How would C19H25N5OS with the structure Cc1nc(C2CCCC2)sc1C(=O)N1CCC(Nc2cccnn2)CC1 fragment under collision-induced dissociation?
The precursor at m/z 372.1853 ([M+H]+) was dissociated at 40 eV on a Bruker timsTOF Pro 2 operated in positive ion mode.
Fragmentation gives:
96.0560 3 C4H6N3+
166.0690 35 C9H12NS+
194.0638 100 C10H12NOS+
196.0604 6
205.1091 4 C10H13N4O+
